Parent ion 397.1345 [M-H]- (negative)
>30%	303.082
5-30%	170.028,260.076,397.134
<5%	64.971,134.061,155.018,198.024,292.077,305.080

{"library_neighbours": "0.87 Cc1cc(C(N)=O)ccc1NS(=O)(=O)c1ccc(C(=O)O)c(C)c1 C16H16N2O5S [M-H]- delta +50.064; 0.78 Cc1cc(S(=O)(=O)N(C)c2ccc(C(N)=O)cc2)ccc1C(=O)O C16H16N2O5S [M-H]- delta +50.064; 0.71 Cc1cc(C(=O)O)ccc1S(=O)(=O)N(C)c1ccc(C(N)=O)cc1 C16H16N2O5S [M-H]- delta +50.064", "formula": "C20H22N4O3S", "fragments": "303.082 C15H15N2O3S-, 292.077 C13H14N3O3S-, 260.076 C14H14NO2S-, 198.024 C8H8NO3S-, 170.028 C7H8NO2S-", "smiles": "Cc1ccc(S(=O)(=O)NCc2ccccc2)cc1C(=O)NC(C)c1ncc[nH]1", "instrument": "Bruker timsTOF Pro 2", "collision_energy": "stepped 20/40/60 eV", "ccs": "186.9"}
